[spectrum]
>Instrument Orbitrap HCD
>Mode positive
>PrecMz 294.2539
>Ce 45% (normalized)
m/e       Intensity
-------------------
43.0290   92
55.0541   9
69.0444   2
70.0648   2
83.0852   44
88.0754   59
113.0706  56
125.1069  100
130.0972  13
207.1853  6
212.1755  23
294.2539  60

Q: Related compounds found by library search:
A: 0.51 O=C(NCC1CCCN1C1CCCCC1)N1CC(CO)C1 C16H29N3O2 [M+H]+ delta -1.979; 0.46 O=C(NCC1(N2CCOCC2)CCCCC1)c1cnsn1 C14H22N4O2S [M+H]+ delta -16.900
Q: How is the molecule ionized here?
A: [M+H]+
Q: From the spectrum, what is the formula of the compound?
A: C17H31N3O
Q: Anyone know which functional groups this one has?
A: guanidine; morpholine
Q: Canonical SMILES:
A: C1CCC(N=C(NC2CCCCC2)N2CCOCC2)CC1
